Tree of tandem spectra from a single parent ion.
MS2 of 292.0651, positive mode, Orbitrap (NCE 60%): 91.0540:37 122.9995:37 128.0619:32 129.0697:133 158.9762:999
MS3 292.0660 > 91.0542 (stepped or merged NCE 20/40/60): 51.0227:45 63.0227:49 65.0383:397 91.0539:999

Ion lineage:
C16H16Cl2N+ -(C9H9Cl2N)-> C7H7+
adduct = [M+H]+
formula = C16H15Cl2N
class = Benzenoids / Tetralins
smiles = NC1CCC(c2ccc(Cl)c(Cl)c2)c2ccccc21
name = Dasotraline
